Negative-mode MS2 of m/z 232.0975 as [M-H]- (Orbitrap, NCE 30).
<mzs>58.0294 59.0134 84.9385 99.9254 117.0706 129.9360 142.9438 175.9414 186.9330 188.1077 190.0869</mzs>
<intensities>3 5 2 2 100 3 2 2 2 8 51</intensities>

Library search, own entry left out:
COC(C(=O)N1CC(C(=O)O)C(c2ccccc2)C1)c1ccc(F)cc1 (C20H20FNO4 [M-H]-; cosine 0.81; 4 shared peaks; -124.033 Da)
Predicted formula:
C13H15NO3
Main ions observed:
190.0869 C11H12NO2-, 188.1077 C12H14NO-, 117.0706 C9H9-, 59.0134 C2H3O2-, 58.0294 C2H4NO-
Can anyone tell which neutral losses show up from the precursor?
C2H2O (ketene) to 190.0869, CO2 (carbon dioxide) to 188.1077
Notable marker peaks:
59.0134 = acetate or sugar cross-ring ion
Identify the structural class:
Organoheterocyclic compounds > Tetrahydroisoquinolines
What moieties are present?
carboxylic acid, amide, benzene ring
Candidate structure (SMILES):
CC(=O)N1CCc2ccccc2C1CC(=O)O
